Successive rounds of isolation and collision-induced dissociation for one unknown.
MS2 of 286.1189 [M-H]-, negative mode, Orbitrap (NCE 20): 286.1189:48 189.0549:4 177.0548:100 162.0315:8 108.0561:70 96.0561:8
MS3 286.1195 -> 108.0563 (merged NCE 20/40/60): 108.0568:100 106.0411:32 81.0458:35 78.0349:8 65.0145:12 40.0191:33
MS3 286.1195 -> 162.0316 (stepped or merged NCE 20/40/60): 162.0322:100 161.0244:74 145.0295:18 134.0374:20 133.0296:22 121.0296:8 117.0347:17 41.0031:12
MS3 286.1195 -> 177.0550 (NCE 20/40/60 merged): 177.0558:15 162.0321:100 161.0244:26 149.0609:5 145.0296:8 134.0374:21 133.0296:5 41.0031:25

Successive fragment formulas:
C15H16N3O3- -(C10H10O3)-> C5H6N3-
C15H16N3O3- -(C5H7N3)-> C10H9O3-
formula	C15H17N3O3
smiles	c1c(OC)ccc2c1CC(C(=O)Nc1cc(C)[nH]n1)CO2
